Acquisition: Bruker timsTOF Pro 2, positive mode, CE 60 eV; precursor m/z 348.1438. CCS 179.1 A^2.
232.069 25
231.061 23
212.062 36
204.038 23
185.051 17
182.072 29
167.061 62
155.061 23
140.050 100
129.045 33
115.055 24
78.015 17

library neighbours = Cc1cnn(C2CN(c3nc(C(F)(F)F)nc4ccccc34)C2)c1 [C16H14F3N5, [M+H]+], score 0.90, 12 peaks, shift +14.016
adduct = [M+H]+
formula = C17H16F3N5
precursor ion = C17H17F3N5+
fragments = 232.069 C12H8F2N3+, 212.062 C12H7FN3+, 204.038 C10H4F2N3+, 182.072 C11H8N3+, 167.061 C11H7N2+, 155.061 C10H7N2+, 129.045 C8H5N2+
smiles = c1(C)cc(C)n(C2CN(c3nc(C(F)(F)F)nc4ccccc34)C2)n1
